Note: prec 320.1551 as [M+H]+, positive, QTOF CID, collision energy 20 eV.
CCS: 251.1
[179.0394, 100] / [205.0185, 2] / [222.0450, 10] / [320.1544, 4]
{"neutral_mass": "319.1467", "formula": "C15H21N5OS", "rdbe": "8", "smiles": "CCC(CC)(CC)NC(=O)Nc1nnc(-c2ccccn2)s1"}
